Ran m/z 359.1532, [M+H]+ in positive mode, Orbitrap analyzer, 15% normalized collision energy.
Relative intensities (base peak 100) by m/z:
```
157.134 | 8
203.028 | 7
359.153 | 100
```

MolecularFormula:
C18H22N4O2S
Give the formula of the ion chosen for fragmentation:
C18H23N4O2S+
Formula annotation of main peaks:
203.028 C10H7N2OS+, 157.134 C8H17N2O+
Degree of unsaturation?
10
Structure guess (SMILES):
O=C(Cc1csc(-c2ccccn2)n1)NCC1CN2CCCC2CO1
